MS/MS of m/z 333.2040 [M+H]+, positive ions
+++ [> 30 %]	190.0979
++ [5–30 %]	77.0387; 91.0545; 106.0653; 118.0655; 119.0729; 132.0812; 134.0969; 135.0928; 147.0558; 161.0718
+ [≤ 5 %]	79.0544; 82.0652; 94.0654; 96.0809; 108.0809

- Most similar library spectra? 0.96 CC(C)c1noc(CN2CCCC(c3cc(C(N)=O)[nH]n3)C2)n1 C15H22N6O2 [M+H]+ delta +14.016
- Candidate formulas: C11H27F3N6S (-0.8 ppm), C13H25FN6O3 (-1.5 ppm), C16H24N6O2 (+2.0 ppm); 27 CHNOPSFCl formulas within 10 ppm
- Formula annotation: C16H24N6O2
- Can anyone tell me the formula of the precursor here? C16H25N6O2+
- Assign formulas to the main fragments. 190.0979 C10H12N3O+; 161.0718 C9H9N2O+; 147.0558 C8H7N2O+; 135.0928 C8H11N2+; 119.0729 C8H9N+; 118.0655 C8H8N+; 106.0653 C7H8N+; 77.0387 C6H5+
- Count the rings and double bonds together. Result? 8
- SMILES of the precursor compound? C(c1nc(C(C)(C)C)no1)N1CCCC(c2cc(C(N)=O)[nH]n2)C1
- Best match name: 3-{1-[(3-tert-butyl-1,2,4-oxadiazol-5-yl)methyl]piperidin-3-yl}-1H-pyrazole-5-carboxamide
- MS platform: Bruker timsTOF Pro 2
- Which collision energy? 60 eV
- CCS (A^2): 185.4
